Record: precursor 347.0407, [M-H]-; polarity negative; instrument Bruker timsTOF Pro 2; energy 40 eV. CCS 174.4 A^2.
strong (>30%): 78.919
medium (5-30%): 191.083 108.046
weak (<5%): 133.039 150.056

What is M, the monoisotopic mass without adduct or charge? 348.0473. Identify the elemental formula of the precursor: C16H16BrN2O2-. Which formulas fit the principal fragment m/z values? 191.083 C10H11N2O2-; 108.046 C6H6NO-; 78.919 Br-. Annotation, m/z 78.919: Br-. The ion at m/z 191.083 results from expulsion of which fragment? C6H5Br. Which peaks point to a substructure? 78.919 = bromide. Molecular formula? C16H17BrN2O2. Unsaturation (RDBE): 9. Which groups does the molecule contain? amide, benzene ring, pyridine, aryl bromide. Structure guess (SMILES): CC(C)(NC(=O)c1c[nH]c(C)cc1=O)c1ccccc1Br.
